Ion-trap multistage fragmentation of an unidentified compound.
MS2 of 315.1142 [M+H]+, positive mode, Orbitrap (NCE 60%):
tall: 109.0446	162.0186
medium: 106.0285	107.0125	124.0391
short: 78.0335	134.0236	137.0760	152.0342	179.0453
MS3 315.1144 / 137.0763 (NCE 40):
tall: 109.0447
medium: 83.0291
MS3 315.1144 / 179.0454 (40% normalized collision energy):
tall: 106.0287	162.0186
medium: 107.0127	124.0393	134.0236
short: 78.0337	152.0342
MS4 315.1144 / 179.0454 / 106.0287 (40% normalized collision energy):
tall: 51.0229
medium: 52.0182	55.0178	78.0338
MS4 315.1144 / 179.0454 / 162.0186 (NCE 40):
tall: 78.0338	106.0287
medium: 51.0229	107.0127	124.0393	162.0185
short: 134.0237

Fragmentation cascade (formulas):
C17H16FN2O3+, minus C8H6N2O3 gives C9H10F+
C17H16FN2O3+, minus C9H9F gives C8H7N2O3+, minus C2H3NO2 gives C6H4NO+
C17H16FN2O3+, minus C9H9F gives C8H7N2O3+, minus H3N gives C8H4NO3+
1. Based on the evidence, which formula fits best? C17H15FN2O3
2. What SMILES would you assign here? CC(CNC(=O)c1cccc2[nH]c(=O)oc12)c1cccc(F)c1
